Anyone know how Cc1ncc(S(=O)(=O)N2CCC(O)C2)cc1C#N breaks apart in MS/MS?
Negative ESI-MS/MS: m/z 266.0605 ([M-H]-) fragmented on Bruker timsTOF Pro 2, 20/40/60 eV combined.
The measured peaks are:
115.030	25	C7H3N2-
116.038	100	C7H4N2-
119.062	9	C7H7N2-
132.033	9
180.000	70	C7H4N2O2S-
181.008	17	C7H5N2O2S-
238.030	20	C9H8N3O3S-
266.061	97	C11H12N3O3S-
